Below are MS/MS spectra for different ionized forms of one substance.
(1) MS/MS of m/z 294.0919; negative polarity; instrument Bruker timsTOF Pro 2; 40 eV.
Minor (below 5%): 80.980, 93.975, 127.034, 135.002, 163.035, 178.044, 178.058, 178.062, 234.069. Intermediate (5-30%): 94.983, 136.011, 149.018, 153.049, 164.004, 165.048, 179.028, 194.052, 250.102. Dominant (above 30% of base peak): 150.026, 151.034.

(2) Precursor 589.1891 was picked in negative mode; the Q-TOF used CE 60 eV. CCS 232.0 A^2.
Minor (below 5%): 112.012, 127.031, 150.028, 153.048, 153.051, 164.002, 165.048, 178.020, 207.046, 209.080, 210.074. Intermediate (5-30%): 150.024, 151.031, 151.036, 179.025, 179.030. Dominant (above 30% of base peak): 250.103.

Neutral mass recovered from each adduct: 295.0992 from 294.0919 as [M-H]-; 295.0982 from 589.1891 as [2M-H]-.
Neutral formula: C13H17N3O3S. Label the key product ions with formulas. from the [M-H]- precursor, 250.102 C12H16N3OS-; 164.004 C7H4N2OS-; 151.034 C7H7N2S-; 150.026 C7H6N2S-; 136.011 C6H4N2S-. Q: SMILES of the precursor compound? Cc1nn(C)c2sc(C(=O)N(CC(=O)O)C(C)C)cc12.
